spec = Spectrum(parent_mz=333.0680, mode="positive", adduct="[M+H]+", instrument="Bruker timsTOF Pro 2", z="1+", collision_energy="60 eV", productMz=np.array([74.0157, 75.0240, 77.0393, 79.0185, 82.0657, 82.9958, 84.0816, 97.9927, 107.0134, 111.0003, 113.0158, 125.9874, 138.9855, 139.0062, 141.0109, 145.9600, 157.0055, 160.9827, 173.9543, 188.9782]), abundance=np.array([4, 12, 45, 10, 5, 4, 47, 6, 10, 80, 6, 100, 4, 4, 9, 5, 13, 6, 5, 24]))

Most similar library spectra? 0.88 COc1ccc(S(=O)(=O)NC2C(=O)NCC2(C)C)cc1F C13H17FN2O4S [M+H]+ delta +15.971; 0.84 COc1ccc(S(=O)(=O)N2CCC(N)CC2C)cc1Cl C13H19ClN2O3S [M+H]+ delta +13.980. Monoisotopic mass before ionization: 332.0598. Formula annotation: C13H17ClN2O4S. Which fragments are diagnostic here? 77.0393 = phenyl. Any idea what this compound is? 3-chloro-4-methoxy-N-(2-oxoazepan-3-yl)benzene-1-sulfonamide. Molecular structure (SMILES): N(C1CCCCNC1=O)S(=O)(=O)c1ccc(OC)c(Cl)c1.
